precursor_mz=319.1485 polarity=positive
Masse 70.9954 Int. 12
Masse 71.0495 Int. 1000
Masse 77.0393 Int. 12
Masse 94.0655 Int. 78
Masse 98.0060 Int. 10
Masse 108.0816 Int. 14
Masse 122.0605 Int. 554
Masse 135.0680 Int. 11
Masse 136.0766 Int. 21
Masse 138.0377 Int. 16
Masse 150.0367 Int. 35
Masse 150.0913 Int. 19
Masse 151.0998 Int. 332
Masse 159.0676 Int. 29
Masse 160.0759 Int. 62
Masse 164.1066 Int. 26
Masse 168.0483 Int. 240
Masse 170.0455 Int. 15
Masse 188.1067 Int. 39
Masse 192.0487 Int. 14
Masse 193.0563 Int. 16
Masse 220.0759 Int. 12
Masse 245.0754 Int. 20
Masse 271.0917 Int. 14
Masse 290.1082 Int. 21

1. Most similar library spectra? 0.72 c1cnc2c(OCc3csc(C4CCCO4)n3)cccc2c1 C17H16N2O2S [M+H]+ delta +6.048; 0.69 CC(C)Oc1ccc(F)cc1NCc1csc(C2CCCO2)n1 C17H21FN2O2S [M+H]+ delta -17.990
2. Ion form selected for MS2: [M+H]+
3. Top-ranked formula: C17H22N2O2S
4. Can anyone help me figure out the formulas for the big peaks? 151.0998 C9H13NO+; 122.0605 C7H8NO+; 71.0495 C4H7O+
5. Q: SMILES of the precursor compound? N(Cc1csc(C2CCCO2)n1)c1ccc(C)cc1OCC
6. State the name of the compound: 2-ethoxy-4-methyl-N-{[2-(oxolan-2-yl)-1,3-thiazol-4-yl]methyl}aniline
7. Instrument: Bruker timsTOF Pro 2
8. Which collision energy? 40 eV
9. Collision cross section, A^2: 179.6
